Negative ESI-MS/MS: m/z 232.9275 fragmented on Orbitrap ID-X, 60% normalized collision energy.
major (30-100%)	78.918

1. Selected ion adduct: [M-H]-
2. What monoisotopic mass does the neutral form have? 233.9350
3. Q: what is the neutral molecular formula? C7H7BrO2S
4. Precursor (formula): C7H6BrO2S-
5. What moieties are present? carboxylic acid, thiophene, aryl bromide
6. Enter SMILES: CCc1sc(C(=O)O)cc1Br
